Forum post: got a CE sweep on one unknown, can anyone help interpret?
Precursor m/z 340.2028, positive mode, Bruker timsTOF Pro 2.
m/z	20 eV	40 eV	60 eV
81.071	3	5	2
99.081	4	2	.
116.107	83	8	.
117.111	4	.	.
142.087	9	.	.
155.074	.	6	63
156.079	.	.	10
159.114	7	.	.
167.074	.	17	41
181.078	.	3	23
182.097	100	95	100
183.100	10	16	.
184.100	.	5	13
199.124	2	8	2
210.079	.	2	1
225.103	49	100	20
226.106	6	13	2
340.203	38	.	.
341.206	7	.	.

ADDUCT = [M+H]+
FORMULA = C20H25N3O2
SMILES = CC(NC(=O)NCCC1CCCO1)c1ccc(-c2cccnc2)cc1
